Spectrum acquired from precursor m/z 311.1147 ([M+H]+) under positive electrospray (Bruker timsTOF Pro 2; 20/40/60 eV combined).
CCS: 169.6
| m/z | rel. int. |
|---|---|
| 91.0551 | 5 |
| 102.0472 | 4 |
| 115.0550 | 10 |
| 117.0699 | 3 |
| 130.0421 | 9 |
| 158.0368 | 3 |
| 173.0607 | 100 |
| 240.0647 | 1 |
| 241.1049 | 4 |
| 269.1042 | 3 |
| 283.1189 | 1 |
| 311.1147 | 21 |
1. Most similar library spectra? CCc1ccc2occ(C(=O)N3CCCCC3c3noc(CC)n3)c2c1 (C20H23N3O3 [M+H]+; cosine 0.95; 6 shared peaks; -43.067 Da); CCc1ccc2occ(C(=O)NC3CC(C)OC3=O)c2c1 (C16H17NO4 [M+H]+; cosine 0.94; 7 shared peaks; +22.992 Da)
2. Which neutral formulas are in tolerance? C16H14N4O3 (+2.7 ppm), C9H11FN10O2 (+7.7 ppm), C16H17ClF2N2 (+8.4 ppm), C7H17F3N4O6 (-8.4 ppm), C11H12F2N8O (-9.0 ppm); 45 CHNOPSFCl formulas within 10 ppm
3. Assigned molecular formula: C16H14N4O3
4. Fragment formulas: 115.0550 C9H7+; 102.0472 C8H6+; 91.0551 C7H7+
5. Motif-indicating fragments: 91.0551 = benzyl/tropylium
6. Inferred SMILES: CCc1ccc2occ(-c3nc(Cc4noc(C)n4)no3)c2c1
7. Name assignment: 5-(5-ethyl-1-benzofuran-3-yl)-3-[(5-methyl-1,2,4-oxadiazol-3-yl)methyl]-1,2,4-oxadiazole
